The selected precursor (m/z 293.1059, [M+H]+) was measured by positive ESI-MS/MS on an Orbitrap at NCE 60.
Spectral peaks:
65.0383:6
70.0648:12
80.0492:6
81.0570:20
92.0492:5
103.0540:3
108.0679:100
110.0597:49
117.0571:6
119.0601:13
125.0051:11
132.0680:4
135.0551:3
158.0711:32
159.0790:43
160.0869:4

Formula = C13H16N4O2S
Smiles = Cc1ccnc(-n2cc(S(=O)(=O)NC3(C)CC3)cn2)c1
